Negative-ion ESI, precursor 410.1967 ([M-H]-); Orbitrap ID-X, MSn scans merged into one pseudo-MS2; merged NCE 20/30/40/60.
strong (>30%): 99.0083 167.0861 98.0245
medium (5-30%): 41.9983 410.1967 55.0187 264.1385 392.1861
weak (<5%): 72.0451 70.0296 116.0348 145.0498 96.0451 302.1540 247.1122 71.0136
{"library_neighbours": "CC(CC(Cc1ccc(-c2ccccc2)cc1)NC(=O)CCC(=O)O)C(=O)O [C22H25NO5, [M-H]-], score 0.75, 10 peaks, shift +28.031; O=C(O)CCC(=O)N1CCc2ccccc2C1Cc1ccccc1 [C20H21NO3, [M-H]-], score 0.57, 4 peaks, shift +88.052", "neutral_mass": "411.2046", "candidate_formulas": "C24H29NO5 (-1.5 ppm), C19H38ClNO2S2 (+1.8 ppm), C14H30ClF4N5O2 (+3.8 ppm), C17H34NO8P (+4.3 ppm); 39 CHNOPSFCl formulas within 5 ppm", "formula": "C24H29NO5", "diagnostic_ions": "41.9983 = cyanate", "smiles": "CCOC(=O)C(C)CC(Cc1ccc(-c2ccccc2)cc1)NC(=O)CCC(=O)O", "name": "Sacubitril"}
